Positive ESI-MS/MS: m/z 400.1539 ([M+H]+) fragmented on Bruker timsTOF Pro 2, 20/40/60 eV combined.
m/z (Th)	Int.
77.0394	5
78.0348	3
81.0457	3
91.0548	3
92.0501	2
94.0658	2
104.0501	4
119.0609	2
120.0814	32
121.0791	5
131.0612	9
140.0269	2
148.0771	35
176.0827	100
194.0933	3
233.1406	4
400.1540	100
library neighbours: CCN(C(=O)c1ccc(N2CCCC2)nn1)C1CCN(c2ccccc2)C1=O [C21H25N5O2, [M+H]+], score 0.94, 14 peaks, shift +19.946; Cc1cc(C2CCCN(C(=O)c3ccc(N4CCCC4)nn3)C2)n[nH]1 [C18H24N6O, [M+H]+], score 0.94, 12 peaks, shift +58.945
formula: C20H22ClN5O2
fragments: 176.0827 C9H10N3O+; 148.0771 C9H10NO+; 131.0612 C8H7N2+; 120.0814 C8H10N+; 77.0394 C6H5+
groups: amide, lactam, benzene ring, pyrrolidine, aryl chloride
smiles: N(C)(C(=O)c1ccc(N2CCCC2)nn1)C1CCN(c2ccccc2Cl)C1=O
name: N-[1-(2-chlorophenyl)-2-oxopyrrolidin-3-yl]-N-methyl-6-(pyrrolidin-1-yl)pyridazine-3-carboxamide
